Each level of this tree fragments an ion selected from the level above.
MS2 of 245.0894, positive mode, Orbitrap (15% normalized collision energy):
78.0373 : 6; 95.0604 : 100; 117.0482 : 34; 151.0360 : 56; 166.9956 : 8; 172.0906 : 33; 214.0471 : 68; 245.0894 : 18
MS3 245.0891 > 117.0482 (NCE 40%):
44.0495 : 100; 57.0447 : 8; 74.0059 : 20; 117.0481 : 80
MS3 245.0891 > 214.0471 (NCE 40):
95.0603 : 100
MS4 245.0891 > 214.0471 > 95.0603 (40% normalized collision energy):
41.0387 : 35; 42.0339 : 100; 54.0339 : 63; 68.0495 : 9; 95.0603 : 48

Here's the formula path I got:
C9H17N4S2+ -(C5H8N2S)-> C4H9N2S+
C9H17N4S2+ -(CH5N)-> C8H12N3S2+ -(C3H5NS2)-> C5H7N2+
- Ionized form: [M+H]+
- Best-fit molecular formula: C9H16N4S2
- Chemical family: Azoles / Imidazoles
- Tentative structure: CN=C(S)NCCSCc1nc[nH]c1C
- Compound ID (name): Metiamide
